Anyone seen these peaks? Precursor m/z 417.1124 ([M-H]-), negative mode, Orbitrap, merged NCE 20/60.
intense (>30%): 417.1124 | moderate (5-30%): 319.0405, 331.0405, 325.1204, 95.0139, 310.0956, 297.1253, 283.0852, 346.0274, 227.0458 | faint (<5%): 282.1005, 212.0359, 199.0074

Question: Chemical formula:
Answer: C20H22N2O6S
Question: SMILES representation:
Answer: C1CCC(=O)N(c2ccc(NS(=O)(=O)c3ccc4c(c3)OCCO4)cc2OC)C1
